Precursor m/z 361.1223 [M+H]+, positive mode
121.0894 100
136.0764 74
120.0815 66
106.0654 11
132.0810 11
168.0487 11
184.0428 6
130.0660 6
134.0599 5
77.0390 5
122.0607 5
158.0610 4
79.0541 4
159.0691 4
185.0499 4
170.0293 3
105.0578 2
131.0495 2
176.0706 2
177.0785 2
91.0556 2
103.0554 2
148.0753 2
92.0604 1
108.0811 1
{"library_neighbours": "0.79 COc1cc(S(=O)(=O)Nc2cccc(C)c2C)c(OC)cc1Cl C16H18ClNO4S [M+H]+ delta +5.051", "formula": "C18H20N2O4S", "groups": "carboxylic acid; aniline nitrogen; sulfonamide; benzene ring", "smiles": "c1cc(S(=O)(=O)Nc2ccc(C3CC3C(=O)O)cc2)ccc1N(C)C", "instrument": "Bruker timsTOF Pro 2", "collision_energy": "40 eV", "ccs": "175.0"}
